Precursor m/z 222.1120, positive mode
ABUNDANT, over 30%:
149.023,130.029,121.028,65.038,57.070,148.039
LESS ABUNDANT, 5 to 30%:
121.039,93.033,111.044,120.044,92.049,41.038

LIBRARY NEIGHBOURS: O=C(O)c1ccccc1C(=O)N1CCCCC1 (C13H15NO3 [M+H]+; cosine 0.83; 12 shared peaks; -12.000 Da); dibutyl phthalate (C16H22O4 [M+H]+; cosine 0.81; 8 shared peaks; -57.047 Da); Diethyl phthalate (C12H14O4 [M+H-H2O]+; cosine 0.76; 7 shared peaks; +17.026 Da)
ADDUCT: [M+H]+
NEUTRAL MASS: 221.1052
FORMULA: C12H15NO3
FRAGMENTS: 149.023 C8H5O3+; 148.039 C8H6NO2+; 130.029 C8H4NO+; 121.028 C7H5O2+; 120.044 C7H6NO+; 93.033 C6H5O+; 92.049 C6H6N+; 57.070 C4H9+
SMILES: CC(C)(C)NC(=O)c1ccccc1C(=O)O
INSTRUMENT: Orbitrap ID-X
COLLISION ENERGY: NCE 60%
